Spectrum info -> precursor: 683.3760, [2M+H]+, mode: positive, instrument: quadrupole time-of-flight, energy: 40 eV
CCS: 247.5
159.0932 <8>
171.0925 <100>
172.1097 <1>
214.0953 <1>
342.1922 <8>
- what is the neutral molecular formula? C18H23N5O2
- Identify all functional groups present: lactam, urea, benzene ring, imidazole
- Write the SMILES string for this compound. CC1C(=O)NCCCN1C(=O)NCc1ccc(Cn2ccnc2)cc1
